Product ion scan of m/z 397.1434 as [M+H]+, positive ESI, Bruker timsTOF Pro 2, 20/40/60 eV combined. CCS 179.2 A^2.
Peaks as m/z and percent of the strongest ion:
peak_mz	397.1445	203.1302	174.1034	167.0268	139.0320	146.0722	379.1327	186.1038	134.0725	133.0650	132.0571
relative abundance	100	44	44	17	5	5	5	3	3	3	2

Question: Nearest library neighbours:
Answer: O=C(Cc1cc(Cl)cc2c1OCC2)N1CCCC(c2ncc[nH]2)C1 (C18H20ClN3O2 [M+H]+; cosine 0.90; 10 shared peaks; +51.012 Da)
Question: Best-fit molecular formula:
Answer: C21H21ClN4O2
Question: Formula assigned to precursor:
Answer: C21H22ClN4O2+
Question: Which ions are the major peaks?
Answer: 174.1034 C10H12N3+; 167.0268 C9H8ClO+; 139.0320 C8H8Cl+
Question: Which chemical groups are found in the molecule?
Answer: amide, benzene ring, pyridine, piperidine, aryl chloride
Question: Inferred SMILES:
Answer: O=C(Cc1cc(Cl)cc2c1OCC2)N1CCCC(c2nnc3ccccn23)C1
